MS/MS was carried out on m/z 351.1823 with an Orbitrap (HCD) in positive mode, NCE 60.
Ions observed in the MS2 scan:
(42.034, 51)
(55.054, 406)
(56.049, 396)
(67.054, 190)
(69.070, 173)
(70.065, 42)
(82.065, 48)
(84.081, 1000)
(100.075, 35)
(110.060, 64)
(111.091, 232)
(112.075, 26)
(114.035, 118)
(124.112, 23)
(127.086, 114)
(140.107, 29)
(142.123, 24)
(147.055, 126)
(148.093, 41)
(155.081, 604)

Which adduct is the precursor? [M+H]+. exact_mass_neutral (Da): 350.1754. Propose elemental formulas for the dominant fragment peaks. 155.081 C7H11N2O2+; 147.055 C8H7N2O+; 111.091 C6H11N2+; 84.081 C5H10N+; 69.070 C5H9+; 67.054 C5H7+; 56.049 C3H6N+; 55.054 C4H7+. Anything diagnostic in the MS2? 84.081 = tetrahydropyridinium (piperidine type). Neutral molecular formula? C17H23FN4O3. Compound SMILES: O=C1NCCCCC1NC(=O)N1CCC(Oc2ncccc2F)CC1.
